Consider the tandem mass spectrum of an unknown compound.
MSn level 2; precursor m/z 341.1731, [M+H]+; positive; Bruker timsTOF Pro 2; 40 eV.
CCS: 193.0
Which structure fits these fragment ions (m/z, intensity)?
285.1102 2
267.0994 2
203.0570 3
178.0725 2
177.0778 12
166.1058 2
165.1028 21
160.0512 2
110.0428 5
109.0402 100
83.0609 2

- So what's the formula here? C17H20N6O2
- 2D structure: CCC(C)n1nc(C(=O)Nc2nc3cc(C(N)=O)ccc3[nH]2)cc1C
